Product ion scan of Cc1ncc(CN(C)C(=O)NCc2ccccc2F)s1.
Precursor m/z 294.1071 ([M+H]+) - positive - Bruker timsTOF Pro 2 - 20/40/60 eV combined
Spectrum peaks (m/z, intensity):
# Big peaks (over 30%)
100.0220 [C4H6NS+], 112.0220 [C5H6NS+], 294.1078 [C14H17FN3OS+]
# Mid-size peaks (5 to 30%)
102.0376, 109.0452 [C7H6F+], 143.0644
# Small peaks (up to 5%)
68.0499, 70.9954, 183.0932 [C9H12FN2O+]
